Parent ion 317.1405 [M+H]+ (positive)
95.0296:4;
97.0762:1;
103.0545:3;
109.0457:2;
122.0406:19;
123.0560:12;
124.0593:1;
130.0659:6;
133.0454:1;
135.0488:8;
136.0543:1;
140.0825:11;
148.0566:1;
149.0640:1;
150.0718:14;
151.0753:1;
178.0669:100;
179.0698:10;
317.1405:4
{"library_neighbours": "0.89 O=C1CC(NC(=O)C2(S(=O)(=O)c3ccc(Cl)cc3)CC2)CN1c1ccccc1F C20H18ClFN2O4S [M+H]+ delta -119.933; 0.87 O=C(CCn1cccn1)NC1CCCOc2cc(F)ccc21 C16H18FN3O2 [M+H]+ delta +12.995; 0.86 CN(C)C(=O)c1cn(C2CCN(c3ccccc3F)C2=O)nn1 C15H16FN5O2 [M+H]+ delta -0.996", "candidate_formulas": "C16H25FOS2 (+0.4 ppm), C16H17FN4O2 (-1.0 ppm), C10H23Cl2FN6 (-4.1 ppm); 46 CHNOPSFCl formulas within 10 ppm", "formula": "C16H17FN4O2", "smiles": "c1c(C(=O)NC2CC(=O)N(c3ccccc3F)C2)c(C)nn1C", "instrument": "Bruker timsTOF Pro 2", "collision_energy": "stepped 20/40/60 eV", "ccs": "174.9"}
